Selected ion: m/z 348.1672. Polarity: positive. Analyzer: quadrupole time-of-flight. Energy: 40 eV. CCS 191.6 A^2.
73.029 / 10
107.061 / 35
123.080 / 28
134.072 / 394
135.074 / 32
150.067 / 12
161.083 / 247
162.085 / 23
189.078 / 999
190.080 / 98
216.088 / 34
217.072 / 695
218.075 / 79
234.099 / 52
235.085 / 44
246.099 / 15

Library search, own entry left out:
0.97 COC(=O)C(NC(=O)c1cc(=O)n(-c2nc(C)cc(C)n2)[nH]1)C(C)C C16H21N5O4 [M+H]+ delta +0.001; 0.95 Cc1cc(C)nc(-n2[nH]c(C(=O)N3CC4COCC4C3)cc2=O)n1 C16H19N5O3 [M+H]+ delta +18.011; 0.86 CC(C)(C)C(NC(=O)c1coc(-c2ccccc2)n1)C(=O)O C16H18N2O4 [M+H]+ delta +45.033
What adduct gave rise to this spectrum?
[M+H]+
Exact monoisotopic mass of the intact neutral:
347.1594
Formula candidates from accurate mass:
C10H27Cl2N7O2 (-1.2 ppm), C16H21N5O4 (+1.6 ppm), C11H27FN3O6P (-6.4 ppm); 47 CHNOPSFCl formulas within 10 ppm
Elemental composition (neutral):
C16H21N5O4
Major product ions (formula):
217.072 C10H9N4O2+; 189.078 C9H9N4O+; 161.083 C8H9N4+
Which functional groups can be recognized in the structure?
ester, amide, pyrazole, pyrimidine
Tentative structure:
CCCOC(=O)CCNC(=O)c1cc(=O)n(-c2nc(C)cc(C)n2)[nH]1
